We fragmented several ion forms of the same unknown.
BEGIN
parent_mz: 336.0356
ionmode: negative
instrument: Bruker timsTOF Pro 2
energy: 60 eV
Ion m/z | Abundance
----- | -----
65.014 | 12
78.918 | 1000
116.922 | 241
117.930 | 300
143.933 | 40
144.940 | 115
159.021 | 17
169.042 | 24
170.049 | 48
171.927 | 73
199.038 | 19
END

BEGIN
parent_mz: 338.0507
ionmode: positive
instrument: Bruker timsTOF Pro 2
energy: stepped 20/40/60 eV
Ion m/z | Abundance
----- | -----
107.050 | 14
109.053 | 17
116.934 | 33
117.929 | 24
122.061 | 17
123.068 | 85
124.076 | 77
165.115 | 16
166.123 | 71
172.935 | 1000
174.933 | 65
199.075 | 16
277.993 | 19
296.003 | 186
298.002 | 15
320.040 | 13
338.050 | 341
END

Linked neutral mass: 337.0429 from 336.0356 as [M-H]-, 337.0434 from 338.0507 as [M+H]+
- Formula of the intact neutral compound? C14H16BrN3O2
- Exercise: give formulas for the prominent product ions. from the [M-H]- precursor, 171.927 C4HBrN2O-, 144.940 C3H2BrN2-, 143.933 C3HBrN2-, 78.918 Br-
- Proposed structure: Cc1cc(OC(C)C)ccc1NC(=O)c1[nH]ncc1Br
